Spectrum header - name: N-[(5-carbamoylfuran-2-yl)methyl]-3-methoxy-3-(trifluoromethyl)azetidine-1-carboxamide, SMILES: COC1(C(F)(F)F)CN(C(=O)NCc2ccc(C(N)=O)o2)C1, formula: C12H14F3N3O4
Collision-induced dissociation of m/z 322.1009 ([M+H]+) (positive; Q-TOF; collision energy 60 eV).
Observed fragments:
[78.0346,0.08]
[79.0186,0.38]
[81.0340,0.10]
[95.0133,0.47]
[96.0062,0.16]
[96.0450,0.35]
[104.0313,1.00]
[122.0237,0.10]
[124.0387,0.81]
[150.0189,0.12]
[156.0646,0.06]
Collision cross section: 168.1
